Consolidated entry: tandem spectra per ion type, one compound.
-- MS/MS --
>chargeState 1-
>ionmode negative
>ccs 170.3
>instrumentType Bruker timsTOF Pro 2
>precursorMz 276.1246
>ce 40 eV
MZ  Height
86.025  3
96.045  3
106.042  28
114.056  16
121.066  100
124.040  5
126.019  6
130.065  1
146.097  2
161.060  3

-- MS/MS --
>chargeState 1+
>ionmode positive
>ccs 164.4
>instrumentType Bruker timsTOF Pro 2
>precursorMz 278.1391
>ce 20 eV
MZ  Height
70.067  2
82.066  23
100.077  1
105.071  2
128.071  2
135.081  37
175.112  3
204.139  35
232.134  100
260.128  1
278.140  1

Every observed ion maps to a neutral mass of 277.1319 from 276.1246 as [M-H]-, 277.1318 from 278.1391 as [M+H]+.
1. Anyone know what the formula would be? C15H19NO4
2. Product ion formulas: from the [M-H]- precursor, 126.019 C5H4NO3-, 124.040 C6H6NO2-, 121.066 C8H9O-, 114.056 C5H8NO2-, 106.042 C7H6O-
3. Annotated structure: C1CCC1(NC(=O)COc1ccccc1CC)C(=O)O
4. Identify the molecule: 1-[2-(2-ethylphenoxy)acetamido]cyclobutane-1-carboxylic acid
